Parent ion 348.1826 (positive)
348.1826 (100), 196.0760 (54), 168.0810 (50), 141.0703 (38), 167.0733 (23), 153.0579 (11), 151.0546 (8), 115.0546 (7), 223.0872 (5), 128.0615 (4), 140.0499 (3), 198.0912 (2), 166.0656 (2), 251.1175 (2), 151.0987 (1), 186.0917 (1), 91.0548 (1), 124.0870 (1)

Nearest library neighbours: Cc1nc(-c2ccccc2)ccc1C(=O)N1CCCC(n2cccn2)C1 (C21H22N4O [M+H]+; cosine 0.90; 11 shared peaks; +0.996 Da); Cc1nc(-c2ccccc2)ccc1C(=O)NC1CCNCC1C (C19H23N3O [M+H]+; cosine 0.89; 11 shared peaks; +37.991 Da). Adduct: [M+H]+. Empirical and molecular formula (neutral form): C20H21N5O. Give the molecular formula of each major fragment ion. 196.0760 C13H10NO+, 168.0810 C12H10N+, 167.0733 C12H9N+, 153.0579 C11H7N+, 151.0546 C12H7+. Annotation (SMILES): c1cccc(-c2ccc(C(=O)N3CCn4c(CC)nnc4C3)c(C)n2)c1. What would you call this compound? 3-{3-ethyl-5H,6H,7H,8H-[1,2,4]triazolo[4,3-a]pyrazine-7-carbonyl}-2-methyl-6-phenylpyridine. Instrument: Bruker timsTOF Pro 2. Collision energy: stepped 20/40/60 eV. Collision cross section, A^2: 194.6.
